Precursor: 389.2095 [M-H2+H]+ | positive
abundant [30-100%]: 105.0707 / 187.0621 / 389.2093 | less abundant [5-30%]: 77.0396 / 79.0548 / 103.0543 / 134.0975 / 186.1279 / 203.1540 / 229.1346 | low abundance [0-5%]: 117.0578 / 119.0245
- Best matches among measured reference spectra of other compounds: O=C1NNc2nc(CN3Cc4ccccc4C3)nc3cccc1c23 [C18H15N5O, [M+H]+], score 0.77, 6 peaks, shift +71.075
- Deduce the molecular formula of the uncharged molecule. C22H26N6O
- Compound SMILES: N1(CCc2ccccc2)CCC(CNC(=O)Nc2ccc(-n3cccn3)nc2)C1
- Which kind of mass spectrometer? Bruker timsTOF Pro 2
- Energy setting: 20/40/60 eV combined
- CCS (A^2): 201.9
